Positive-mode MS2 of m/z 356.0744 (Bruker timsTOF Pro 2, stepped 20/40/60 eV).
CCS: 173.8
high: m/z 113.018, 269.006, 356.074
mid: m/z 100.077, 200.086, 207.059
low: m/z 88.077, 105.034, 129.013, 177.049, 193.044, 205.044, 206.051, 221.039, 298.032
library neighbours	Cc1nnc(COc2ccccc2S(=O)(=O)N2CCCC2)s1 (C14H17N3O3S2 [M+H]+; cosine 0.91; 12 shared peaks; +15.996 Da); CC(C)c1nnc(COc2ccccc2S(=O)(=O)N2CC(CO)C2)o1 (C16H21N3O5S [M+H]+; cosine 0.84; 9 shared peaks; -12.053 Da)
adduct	[M+H]+
candidate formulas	C22H13NO2S (+1.2 ppm), C14H17N3O4S2 (+3.0 ppm), C11H21ClF3NO2S2 (+4.8 ppm), C15H18NO5PS (+7.9 ppm); 117 CHNOPSFCl formulas within 10 ppm
formula	C14H17N3O4S2
fragments	298.032 C11H12N3O3S2+, 269.006 C10H9N2O3S2+, 207.059 C10H11N2OS+, 206.051 C10H10N2OS+, 205.044 C10H9N2OS+, 193.044 C9H9N2OS+, 177.049 C9H9N2S+, 113.018 C4H5N2S+
groups	alcohol; sulfonamide; benzene ring
name	(1-{2-[(5-methyl-1,3,4-thiadiazol-2-yl)methoxy]benzenesulfonyl}azetidin-3-yl)methanol
smiles	Cc1nnc(COc2ccccc2S(=O)(=O)N2CC(CO)C2)s1
